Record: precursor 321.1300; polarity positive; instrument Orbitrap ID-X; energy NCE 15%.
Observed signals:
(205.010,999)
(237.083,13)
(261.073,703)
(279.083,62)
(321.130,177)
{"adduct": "[M+H]+", "neutral_mass": "320.1228", "formula": "C13H24N2O3S2", "fragments": "279.083 C10H19N2O3S2+, 261.073 C10H17N2O2S2+, 205.010 C6H9N2O2S2+", "smiles": "n1ccsc1C(C)CNS(=O)(=O)CC(C)(C)OC(C)C"}
